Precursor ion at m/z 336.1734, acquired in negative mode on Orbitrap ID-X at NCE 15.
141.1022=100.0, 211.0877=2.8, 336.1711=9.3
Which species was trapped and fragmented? [M-H]-. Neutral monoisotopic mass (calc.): 337.1802. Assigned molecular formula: C17H24FN3O3. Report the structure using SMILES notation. CCOc1ccc(CNC(=O)N2CCCC(C(=O)NC)C2)cc1F.
